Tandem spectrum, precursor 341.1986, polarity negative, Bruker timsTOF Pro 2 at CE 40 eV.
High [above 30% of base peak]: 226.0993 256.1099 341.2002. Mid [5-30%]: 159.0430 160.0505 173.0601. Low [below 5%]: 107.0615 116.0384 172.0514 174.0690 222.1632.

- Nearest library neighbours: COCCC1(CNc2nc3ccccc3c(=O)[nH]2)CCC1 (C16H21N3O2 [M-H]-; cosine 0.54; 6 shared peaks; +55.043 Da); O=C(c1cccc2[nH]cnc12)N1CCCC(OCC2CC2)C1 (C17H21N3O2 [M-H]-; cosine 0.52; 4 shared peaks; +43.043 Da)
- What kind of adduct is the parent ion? [M-H]-
- What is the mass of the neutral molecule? 342.2056
- What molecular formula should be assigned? C19H26N4O2
- Which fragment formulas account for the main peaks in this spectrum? 256.1099 C14H14N3O2-, 226.0993 C13H12N3O-, 174.0690 C9H8N3O-, 160.0505 C8H6N3O-, 116.0384 C7H4N2-
- Which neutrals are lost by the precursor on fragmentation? C5H11N (piperidine) to 256.1099
- Deduced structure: C1CCCCN1C1(CNc2nc3ccccc3c(=O)[nH]2)CCOCC1
